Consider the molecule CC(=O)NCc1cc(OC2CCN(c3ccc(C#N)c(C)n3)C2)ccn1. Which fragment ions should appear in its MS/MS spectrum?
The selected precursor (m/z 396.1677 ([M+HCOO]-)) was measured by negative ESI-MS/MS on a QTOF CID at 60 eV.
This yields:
94.0294 36
123.0556 100
165.0699 7
CCS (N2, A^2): 202.7
